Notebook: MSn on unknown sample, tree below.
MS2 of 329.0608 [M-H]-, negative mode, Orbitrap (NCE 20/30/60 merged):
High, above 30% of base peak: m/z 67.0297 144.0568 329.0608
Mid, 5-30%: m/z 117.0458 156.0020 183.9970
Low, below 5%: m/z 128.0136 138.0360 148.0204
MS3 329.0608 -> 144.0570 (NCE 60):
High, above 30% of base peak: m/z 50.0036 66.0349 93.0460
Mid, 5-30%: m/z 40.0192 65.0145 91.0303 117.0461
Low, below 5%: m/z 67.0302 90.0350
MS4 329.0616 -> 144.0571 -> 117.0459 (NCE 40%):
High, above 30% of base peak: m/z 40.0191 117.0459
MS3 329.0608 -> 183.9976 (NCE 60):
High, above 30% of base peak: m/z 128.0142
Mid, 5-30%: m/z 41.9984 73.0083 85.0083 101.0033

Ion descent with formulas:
C16H11ClFN4O- -(C8H5ClFNO)-> C8H6N3- -(CHN)-> C7H5N2-
C16H11ClFN4O- -(C8H7N3)-> C8H4ClFNO-
- Molecular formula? C16H12ClFN4O
- Please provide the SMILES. c1cc(-n2cccn2)ncc1C(=O)NCc1ccc(F)c(Cl)c1
